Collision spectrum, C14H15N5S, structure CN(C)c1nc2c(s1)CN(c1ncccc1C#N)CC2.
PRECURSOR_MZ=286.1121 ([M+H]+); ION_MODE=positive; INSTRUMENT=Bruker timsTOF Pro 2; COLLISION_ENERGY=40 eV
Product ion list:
155.0646;999 [C7H11N2S+],132.0565;235 [C7H6N3+],140.0410;101 [C6H8N2S+],167.0644;49 [C8H11N2S+],105.0457;48 [C6H5N2+],88.0226;38,112.0223;22 [C5H6NS+],269.0864;20 [C14H13N4S+]
CCS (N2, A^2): 167.8
